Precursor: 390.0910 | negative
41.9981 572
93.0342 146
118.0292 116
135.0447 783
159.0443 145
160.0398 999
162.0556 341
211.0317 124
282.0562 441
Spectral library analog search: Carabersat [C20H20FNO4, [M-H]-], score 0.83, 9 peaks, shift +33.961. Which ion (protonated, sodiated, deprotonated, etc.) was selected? [M-H]-. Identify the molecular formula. C20H19ClFNO4. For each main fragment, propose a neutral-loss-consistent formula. 162.0556 C9H8NO2-, 160.0398 C9H6NO2-, 135.0447 C8H7O2-, 118.0292 C7H4NO-, 93.0342 C6H5O-, 41.9981 CNO-. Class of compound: 1-benzopyrans. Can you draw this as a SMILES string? CC(=O)c1ccc2c(c1)C(NC(=O)c1ccc(F)c(Cl)c1)C(O)C(C)(C)O2. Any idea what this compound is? Tonabersat. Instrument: Orbitrap ID-X. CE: NCE 60.
